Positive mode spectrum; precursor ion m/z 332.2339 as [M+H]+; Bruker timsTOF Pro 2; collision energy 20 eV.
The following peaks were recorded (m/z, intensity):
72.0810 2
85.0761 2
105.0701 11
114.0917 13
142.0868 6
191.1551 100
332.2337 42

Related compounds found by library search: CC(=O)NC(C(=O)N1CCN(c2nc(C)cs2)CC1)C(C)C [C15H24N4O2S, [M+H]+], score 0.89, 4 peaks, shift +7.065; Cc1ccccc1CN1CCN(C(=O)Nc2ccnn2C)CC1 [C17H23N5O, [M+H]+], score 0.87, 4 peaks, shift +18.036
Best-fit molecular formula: C19H29N3O2
Elucidated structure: CC(=O)NC(C(=O)N1CCN(Cc2ccccc2C)CC1)C(C)C
